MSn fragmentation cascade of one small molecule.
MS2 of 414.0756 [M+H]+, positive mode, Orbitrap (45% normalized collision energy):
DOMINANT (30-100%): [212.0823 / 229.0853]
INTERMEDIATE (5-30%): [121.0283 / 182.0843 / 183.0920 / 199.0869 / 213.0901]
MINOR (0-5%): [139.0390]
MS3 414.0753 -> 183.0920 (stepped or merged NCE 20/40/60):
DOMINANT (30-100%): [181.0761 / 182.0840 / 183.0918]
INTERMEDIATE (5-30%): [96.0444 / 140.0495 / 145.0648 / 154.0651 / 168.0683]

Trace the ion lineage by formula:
C19H16N3O6S+ -(C7H5NO6S)-> C12H11N2+
Formula: C19H15N3O6S
Smiles: Cc1cc([N+](=O)[O-])c(NS(=O)(=O)c2cccc(C(=O)O)c2)cc1-c1cccnc1
Name: Alofanib
